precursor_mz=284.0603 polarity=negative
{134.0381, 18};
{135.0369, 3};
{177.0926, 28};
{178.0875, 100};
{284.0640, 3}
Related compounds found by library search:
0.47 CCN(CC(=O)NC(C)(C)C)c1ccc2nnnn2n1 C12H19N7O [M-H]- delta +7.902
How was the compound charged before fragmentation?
[M-H]-
Calc. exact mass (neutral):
285.0671
Write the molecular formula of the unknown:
C12H15NO5S
SMILES:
c1(C(=O)OC(C)C)ccc(S(=O)(=O)CC(N)=O)cc1
Instrument:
Bruker timsTOF Pro 2
Energy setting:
20 eV
